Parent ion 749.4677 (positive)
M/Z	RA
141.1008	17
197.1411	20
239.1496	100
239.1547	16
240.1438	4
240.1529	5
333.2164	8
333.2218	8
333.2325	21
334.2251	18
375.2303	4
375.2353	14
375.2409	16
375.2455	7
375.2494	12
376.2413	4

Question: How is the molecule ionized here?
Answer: [2M+H]+
Question: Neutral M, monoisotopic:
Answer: 374.2318
Question: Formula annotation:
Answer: C20H30N4O3
Question: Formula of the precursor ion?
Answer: C40H61N8O6+
Question: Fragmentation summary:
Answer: 375.2409 C20H31N4O3+; 239.1496 C11H19N4O2+; 197.1411 C9H17N4O+; 141.1008 C7H13N2O+
Question: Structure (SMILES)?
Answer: CCc1nc(CN(C(C)=O)C2CCN(C(=O)CC3CC4CCC3C4)C2)no1
Question: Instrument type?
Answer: Bruker timsTOF Pro 2
Question: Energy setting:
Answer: 60 eV
